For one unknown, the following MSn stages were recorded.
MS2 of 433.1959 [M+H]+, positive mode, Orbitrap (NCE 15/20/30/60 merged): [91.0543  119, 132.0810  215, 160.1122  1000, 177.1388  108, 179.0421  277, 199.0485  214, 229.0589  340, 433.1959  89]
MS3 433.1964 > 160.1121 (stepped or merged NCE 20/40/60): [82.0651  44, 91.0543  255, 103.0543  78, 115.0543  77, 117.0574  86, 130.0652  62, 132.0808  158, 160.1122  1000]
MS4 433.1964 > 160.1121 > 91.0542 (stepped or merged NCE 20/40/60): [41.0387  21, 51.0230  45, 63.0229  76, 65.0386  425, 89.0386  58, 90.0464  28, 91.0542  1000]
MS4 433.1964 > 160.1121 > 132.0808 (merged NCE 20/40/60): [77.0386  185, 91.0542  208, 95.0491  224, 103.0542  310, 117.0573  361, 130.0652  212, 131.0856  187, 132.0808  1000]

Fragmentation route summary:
C21H24F3N6O+ -(C10H10F3N5O)-> C11H14N+ -(C4H7N)-> C7H7+
C21H24F3N6O+ -(C10H10F3N5O)-> C11H14N+ -(C2H4)-> C9H10N+
FORMULA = C21H23F3N6O
SMILES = COc1ccc(-n2nnnc2C(F)(F)F)cc1CNC1CCCNC1c1ccccc1
NAME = Vofopitant
